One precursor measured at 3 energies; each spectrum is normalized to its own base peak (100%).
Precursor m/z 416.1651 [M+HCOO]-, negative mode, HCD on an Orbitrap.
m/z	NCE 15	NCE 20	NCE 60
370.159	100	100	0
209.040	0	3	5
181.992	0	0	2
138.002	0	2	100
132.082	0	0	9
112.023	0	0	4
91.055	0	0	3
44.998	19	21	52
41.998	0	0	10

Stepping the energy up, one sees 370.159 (C20H24N3O2S-) lose its lead to 138.002 (C6H4NOS-).
fragments: 370.159 C20H24N3O2S-, 138.002 C6H4NOS-, 41.998 CNO-
formula: C20H25N3O2S
smiles: CCNC(=O)c1cc(NC(=O)N2CCCC2c2cccc(C)c2)c(C)s1
